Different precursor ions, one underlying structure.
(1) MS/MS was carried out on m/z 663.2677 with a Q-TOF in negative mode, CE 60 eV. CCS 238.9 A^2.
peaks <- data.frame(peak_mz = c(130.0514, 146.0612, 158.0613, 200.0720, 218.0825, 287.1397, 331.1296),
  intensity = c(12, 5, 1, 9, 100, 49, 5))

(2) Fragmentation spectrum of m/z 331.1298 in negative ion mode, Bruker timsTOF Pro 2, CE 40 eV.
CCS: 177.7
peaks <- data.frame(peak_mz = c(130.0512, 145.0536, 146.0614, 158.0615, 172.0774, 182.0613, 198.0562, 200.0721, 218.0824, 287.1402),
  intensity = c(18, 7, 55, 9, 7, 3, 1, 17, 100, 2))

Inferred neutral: 332.1375 from 663.2677 as [2M-H]-, 332.1371 from 331.1298 as [M-H]-
Q: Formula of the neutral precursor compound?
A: C17H20N2O5
Q: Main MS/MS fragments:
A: from the [M-H]- precursor, 218.0824 C12H12NO3-; 200.0721 C12H10NO2-; 158.0615 C10H8NO-; 146.0614 C9H8NO-; 130.0512 C5H8NO3-
Q: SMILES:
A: O=C1Cc2cc(CCCC(=O)N3CCOCC3C(=O)O)ccc2N1
